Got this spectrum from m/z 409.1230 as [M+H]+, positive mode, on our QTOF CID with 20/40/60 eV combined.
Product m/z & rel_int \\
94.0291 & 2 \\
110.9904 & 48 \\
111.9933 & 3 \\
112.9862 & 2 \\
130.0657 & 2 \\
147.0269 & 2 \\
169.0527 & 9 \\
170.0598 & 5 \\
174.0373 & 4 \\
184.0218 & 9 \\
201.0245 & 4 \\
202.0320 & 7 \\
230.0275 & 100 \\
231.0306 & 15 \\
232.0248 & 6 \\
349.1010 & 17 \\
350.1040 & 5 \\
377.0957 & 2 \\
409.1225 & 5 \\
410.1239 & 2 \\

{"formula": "C22H20N2O4S", "fragments": "349.1010 C20H17N2O2S+, 230.0275 C12H8NO2S+, 110.9904 C5H3OS+", "rdbe": "14", "groups": "ester; amide; methoxy; benzene ring; thiophene", "smiles": "c1cccc(CC(NC(=O)c2cccc(NC(=O)c3cccs3)c2)C(=O)OC)c1"}
